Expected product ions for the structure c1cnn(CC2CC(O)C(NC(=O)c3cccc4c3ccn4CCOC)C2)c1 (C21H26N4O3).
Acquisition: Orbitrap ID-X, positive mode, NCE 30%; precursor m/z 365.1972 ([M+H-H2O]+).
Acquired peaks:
mz_values = { 69.0443, 79.0537, 147.0912, 202.0858 };
intensity_values = { 100, 52, 95, 56 };
label = ["C3H5N2+", "C6H7+", "C9H11N2+", "C12H12NO2+"]
